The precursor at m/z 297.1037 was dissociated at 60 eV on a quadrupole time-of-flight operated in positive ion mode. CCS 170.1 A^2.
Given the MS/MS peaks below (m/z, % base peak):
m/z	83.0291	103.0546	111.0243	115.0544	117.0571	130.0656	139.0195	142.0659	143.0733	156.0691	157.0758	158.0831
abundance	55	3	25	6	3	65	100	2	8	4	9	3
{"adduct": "[M+H]+", "neutral_mass": "296.0961", "candidate_formulas": "C17H13FN2O2 (+1.1 ppm), C10H21N2O4PS (+1.5 ppm), C12H16N4O3S (+7.1 ppm), C9H18ClFN6S (-7.4 ppm), C10H18F2N4S2 (+7.9 ppm); 40 CHNOPSFCl formulas within 10 ppm", "formula": "C17H13FN2O2", "fragments": "157.0758 C10H9N2+; 139.0195 C7H4FO2+; 130.0656 C9H8N+; 111.0243 C6H4FO+; 83.0291 C5H4F+", "rdbe": "12", "smiles": "O=C(NCc1ccnc2ccccc12)c1ccc(O)cc1F", "name": "2-fluoro-4-hydroxy-N-[(quinolin-4-yl)methyl]benzamide"}
